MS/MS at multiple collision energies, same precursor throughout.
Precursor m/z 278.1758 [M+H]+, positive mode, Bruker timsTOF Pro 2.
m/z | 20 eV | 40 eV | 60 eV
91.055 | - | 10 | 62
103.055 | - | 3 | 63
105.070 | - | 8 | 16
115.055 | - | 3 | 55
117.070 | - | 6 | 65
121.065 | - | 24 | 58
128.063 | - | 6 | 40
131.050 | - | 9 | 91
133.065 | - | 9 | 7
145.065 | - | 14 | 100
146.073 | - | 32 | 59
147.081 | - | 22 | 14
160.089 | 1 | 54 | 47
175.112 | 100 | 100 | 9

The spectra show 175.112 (C12H15O+) as the strongest signal at low energy, with 145.065 (C10H9O+) taking its place at high energy.
1. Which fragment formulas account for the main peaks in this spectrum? 175.112 C12H15O+; 160.089 C11H12O+; 147.081 C10H11O+; 146.073 C10H10O+; 145.065 C10H9O+; 131.050 C9H7O+; 128.063 C10H8+; 121.065 C8H9O+
2. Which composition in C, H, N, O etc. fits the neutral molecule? C16H23NO3
3. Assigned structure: COc1ccc2c(c1)CCCC2CNC(=O)C(C)OC
